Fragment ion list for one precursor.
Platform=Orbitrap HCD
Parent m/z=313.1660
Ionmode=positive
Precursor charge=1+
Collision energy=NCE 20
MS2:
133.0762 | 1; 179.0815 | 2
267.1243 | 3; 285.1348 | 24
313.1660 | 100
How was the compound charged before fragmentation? [M+H]+
Monoisotopic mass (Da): 312.1586
Precursor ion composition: C17H21N4O2+
Major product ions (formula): 285.1348 C15H17N4O2+
Give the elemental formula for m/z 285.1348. C15H17N4O2+
Losses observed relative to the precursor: C2H4 (ethylene) to 285.1348
Which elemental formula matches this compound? C17H20N4O2
Total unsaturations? 10
Does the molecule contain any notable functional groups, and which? amide, pyridine, pyrimidine
Output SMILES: CCOc1cc(CNC(=O)c2ncnc3c2CCCC3)ccn1
